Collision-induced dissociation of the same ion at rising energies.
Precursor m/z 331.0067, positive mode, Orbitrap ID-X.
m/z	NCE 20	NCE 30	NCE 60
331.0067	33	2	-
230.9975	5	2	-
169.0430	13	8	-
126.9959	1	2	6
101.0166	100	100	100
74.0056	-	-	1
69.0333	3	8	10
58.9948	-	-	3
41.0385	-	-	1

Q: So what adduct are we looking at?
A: [M+H]+
Q: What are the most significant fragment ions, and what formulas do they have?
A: 169.0430 C7H9N2OS+; 101.0166 C3H5N2S+
Q: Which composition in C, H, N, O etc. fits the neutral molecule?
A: C13H12Cl2N2O2S
Q: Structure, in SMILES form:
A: O=C(CCCOc1ccc(Cl)cc1Cl)Nc1nccs1
